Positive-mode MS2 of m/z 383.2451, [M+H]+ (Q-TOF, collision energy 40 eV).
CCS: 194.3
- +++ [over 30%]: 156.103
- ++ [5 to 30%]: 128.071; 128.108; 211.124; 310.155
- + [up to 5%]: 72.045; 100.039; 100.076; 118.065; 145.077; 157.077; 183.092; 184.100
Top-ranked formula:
C22H30N4O2
Structure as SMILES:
CCN(CC)C(=O)CCC(=O)N1CCCCC1c1nc(-c2ccccc2)c[nH]1
